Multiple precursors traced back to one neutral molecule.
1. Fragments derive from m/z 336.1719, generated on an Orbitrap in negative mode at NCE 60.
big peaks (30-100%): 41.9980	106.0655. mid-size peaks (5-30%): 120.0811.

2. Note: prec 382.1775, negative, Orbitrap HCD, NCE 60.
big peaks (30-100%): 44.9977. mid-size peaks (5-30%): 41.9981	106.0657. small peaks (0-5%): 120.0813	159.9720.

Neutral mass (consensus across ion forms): 337.1792 from 336.1719 as [M-H]-; 337.1793 from 382.1775 as [M+HCOO]-
1. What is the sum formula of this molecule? C20H23N3O2
2. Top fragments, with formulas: from the [M-H]- precursor, 41.9980 CNO-
3. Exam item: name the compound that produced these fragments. 3-[1-(3,4-DIMETHYLPHENYL)-2-OXOPYRROLIDIN-3-YL]-1-(2-METHYLPHENYL)UREA
4. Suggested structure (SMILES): Cc1ccc(N2CCC(NC(=O)Nc3ccccc3C)C2=O)cc1C
